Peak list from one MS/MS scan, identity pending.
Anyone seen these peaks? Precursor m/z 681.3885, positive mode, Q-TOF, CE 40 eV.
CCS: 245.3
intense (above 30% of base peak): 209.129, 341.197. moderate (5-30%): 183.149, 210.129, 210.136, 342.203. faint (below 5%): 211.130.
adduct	[2M+H]+
neutral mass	340.1899
precursor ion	C38H49N8O4+
fragments	341.197 C19H25N4O2+; 209.129 C11H17N2O2+; 183.149 C10H19N2O+
formula	C19H24N4O2
rdbe	10
groups	lactam; nitrile; urea; benzene ring; piperidine
smiles	N#Cc1cccc(CNC(=O)N2CCC(N3CCCCC3=O)CC2)c1
